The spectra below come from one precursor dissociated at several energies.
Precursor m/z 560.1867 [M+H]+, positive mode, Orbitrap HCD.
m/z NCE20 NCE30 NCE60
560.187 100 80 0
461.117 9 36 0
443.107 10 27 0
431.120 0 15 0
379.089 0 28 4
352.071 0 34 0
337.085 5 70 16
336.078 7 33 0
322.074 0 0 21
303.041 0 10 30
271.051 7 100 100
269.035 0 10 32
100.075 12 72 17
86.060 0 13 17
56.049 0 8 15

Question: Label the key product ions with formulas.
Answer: 461.117 C28H18ClN4O+; 443.107 C25H17ClFN4O+; 337.085 C18H14ClN4O+; 100.075 C5H10NO+; 86.060 C4H8NO+; 56.049 C3H6N+
Question: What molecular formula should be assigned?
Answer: C30H27ClFN5O3
Question: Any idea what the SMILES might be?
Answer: CC#CC(=NOCC1COCCN1)c1ccc2ncnc(Nc3ccc(OCc4cccc(F)c4)c(Cl)c3)c2c1
Question: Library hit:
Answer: Epertinib
